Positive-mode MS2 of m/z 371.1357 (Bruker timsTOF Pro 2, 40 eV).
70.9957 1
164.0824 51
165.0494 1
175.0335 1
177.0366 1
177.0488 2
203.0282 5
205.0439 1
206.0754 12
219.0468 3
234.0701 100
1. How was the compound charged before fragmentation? [M+H]+
2. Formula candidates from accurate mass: C18H24ClFN2OS (+0.6 ppm), C16H20F2N4O2S (+2.5 ppm), C13H24ClF5N2S (+4.1 ppm), C23H21ClF2 (-4.2 ppm), C10H23ClN8O3S (-4.9 ppm); 110 CHNOPSFCl formulas within 10 ppm
3. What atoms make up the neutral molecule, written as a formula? C16H20F2N4O2S
4. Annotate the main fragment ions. 234.0701 C11H12N3OS+
5. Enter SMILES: Cc1nn(C)c(=O)c(-c2nc(CN3CCOC(C(F)F)C3)cs2)c1C
